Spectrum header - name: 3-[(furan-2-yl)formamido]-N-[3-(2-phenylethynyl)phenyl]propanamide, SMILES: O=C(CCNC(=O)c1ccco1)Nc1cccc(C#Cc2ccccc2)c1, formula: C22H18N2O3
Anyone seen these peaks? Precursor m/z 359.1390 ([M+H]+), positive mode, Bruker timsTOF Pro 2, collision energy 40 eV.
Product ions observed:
INTENSE (30-100%): 95.0131 [C5H3O2+]; 124.0397 [C6H6NO2+] | MODERATE (5-30%): 112.0396 [C5H6NO2+]; 166.0502 [C8H8NO3+] | FAINT (0-5%): 194.0970 [C14H12N+]; 230.0973 [C17H12N+]; 248.1087 [C17H14NO+]
Ion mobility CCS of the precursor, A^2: 202.0
